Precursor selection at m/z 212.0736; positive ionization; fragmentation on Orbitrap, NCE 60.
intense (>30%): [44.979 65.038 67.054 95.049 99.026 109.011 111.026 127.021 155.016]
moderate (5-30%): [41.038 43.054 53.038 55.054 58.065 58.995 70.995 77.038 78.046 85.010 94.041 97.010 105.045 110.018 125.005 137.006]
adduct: [M+H]+
neutral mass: 211.0667
precursor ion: C10H14NO2S+
fragments: 155.016 C7H7O2S+; 127.021 C6H7OS+; 111.026 C6H7S+; 109.011 C6H5S+; 99.026 C5H7S+; 67.054 C5H7+; 65.038 C5H5+; 41.038 C3H5+
formula: C10H13NO2S
rdbe: 5
groups: carboxylic acid; tertiary amine; thiophene
smiles: CC(C)N1Cc2cc(C(=O)O)sc2C1
